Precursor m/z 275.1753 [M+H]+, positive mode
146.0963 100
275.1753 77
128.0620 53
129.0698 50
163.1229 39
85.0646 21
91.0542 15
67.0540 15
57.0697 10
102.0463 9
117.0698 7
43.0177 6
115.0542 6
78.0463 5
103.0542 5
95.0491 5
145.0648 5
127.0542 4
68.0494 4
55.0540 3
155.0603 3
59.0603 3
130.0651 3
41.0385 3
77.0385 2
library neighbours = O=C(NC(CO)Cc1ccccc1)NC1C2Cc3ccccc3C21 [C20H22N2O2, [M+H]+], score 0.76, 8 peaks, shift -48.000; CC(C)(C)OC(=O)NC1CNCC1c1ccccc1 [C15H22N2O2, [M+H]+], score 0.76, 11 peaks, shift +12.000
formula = C16H22N2O2
smiles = NC1CN(C(=O)C2CCOCC2)CC1c1ccccc1
instrument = Orbitrap ID-X, MSn scans merged into one pseudo-MS2
collision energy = merged NCE 20/30/40/60
